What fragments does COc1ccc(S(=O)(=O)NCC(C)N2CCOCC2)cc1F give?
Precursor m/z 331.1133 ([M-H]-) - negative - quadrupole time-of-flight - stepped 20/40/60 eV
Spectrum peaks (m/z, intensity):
mass/charge|Int.
77.9645|0.020
110.0170|0.228
111.0245|0.023
125.0405|0.103
126.0130|0.146
138.0356|0.028
173.9791|0.232
189.0023|0.143
201.9987|0.310
331.1152|1.000
Collision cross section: 178.6
